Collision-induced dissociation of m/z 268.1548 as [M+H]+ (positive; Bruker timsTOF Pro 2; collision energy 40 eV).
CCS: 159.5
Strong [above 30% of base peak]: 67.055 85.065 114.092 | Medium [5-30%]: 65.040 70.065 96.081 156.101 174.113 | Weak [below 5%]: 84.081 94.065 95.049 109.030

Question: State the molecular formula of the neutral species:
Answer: C14H21NO4
Question: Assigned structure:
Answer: O=C(O)CCN(CC1CCCO1)C(=O)C1CC=CC1
